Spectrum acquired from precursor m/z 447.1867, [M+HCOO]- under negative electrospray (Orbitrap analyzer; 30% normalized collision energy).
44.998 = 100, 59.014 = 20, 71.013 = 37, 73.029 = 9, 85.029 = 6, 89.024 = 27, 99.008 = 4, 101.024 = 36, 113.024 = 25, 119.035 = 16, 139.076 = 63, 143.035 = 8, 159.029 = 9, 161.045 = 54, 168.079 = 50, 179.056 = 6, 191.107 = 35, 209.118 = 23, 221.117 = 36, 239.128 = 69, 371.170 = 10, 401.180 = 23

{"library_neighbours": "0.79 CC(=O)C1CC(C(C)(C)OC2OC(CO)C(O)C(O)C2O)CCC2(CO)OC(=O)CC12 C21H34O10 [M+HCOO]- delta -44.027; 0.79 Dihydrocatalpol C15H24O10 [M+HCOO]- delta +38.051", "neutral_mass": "402.1890", "candidate_formulas": "C19H30O9 (-1.2 ppm), C15H30Cl2F2N6 (+2.0 ppm), C16H22F4N8 (-4.6 ppm); 51 CHNOPSFCl formulas within 5 ppm", "formula": "C19H30O9", "fragments": "239.128 C13H19O4-; 221.117 C13H17O3-; 168.079 C9H12O3-; 161.045 C6H9O5-; 139.076 C8H11O2-; 101.024 C4H5O3-; 71.013 C3H3O2-; 44.998 CHO2-", "rdbe": "5", "groups": "ketone, alcohol, glycoside", "smiles": "CC(C=CC1(O)C2(C)COC1(C)CC(=O)C2)OC1OC(CO)C(O)C(O)C1O", "name": "Spionoside B", "reported_from": "Capparis spinosa, Capparis flavicans"}
